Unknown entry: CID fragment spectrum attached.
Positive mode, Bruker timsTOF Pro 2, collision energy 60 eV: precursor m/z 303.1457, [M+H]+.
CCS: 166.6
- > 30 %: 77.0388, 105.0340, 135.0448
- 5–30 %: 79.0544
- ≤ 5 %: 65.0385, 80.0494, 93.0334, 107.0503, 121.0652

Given [M+H]+, one obtains M = 303.1457 - 1.0073 = 302.1384 Da.
33 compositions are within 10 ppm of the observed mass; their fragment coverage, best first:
C15H18N4O3 +1.8 ppm, 100%
C12H19FN4O4 -2.0 ppm, 100%
C13H23N2O4P -3.7 ppm, 100%
C10H19ClN8O +4.6 ppm, 100%
C9H19N8O2P +5.2 ppm, 100%
Candidate C15H18N4O3 preferred (+1.8 ppm, RDBE 9); candidates such as C12H19FN4O4 achieve the same coverage only with more heteroatom kinds.
Fragment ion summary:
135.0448 C8H7O2+, loss of C7H12N4O
121.0652 C8H9O+, loss of C7H10N4O2
105.0340 C7H5O+, loss of C8H14N4O2
79.0544 C6H7+, loss of C9H12N4O3
77.0388 C6H5+, loss of C9H14N4O3; phenyl
Fragment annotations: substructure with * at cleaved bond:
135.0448 *Cc1cccc2c1OCO2
Formula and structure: C15H18N4O3; COC1CN(Cc2cccc3c2OCO3)CC1c1c[nH]nn1
